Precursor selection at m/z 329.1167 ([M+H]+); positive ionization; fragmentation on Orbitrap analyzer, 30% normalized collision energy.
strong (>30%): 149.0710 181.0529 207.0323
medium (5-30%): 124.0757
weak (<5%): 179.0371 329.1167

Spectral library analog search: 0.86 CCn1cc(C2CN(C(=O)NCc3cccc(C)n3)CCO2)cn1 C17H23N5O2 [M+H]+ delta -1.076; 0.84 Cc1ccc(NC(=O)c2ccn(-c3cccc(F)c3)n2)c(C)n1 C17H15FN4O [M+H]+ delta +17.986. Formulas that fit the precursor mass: C14H20N2O5S (+0.4 ppm), C17H17ClN4O (+1.0 ppm), C16H17N4O2P (+1.6 ppm), C8H18F5N4O2P (+2.0 ppm); 34 CHNOPSFCl formulas within 5 ppm. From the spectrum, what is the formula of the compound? C17H17ClN4O. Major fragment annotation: 207.0323 C10H8ClN2O+; 181.0529 C9H10ClN2+; 149.0710 C8H9N2O+. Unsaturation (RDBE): 11. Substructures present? amide, pyridine, imidazole, aryl chloride. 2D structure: CCc1nc2ccc(Cl)cn2c1C(=O)NCc1cc(C)ccn1.
